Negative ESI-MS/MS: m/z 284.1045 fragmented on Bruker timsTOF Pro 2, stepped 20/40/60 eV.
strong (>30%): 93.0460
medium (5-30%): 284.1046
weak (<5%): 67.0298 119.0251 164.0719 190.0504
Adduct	[M-H]-
Formula	C15H15N3O3
Smiles	COC(=O)c1ccc(C)c(NC(=O)Cc2cncnc2)c1
